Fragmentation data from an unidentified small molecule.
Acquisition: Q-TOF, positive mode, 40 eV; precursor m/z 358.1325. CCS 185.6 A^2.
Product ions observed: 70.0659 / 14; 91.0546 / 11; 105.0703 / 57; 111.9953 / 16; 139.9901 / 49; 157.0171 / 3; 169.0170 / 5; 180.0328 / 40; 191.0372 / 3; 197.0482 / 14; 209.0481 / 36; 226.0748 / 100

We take [M+H]+, so the intact neutral weighs 358.1325 - 1.0073 = 357.1252 Da.
Accurate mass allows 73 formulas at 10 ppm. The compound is C19H20ClN3O2 (+2.3 ppm, 11 rings plus double bonds).
Proposed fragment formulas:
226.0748 C10H13ClN3O+, loss of C9H8O
209.0481 C10H10ClN2O+, loss of C9H11NO
197.0482 C9H10ClN2O+, loss of C10H11NO
180.0328 C8H7ClN3+, loss of C11H14O2
139.9901 C6H3ClNO+, loss of C13H18N2O
111.9953 C5H3ClN+, loss of C14H18N2O2
105.0703 C8H9+, loss of C11H12ClN3O2
Assign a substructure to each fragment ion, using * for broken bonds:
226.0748 *N1CCC(NC(=O)c2ccc(Cl)cn2)C1
209.0481 *CCC(C*)NC(=O)c1ccc(Cl)cn1
139.9901 *C(=O)c1ccc(Cl)cn1
111.9953 *c1ccc(Cl)cn1
ID: O=C(NC1CCN(C(=O)CCc2ccccc2)C1)c1ccc(Cl)cn1  FORMULA: C19H20ClN3O2
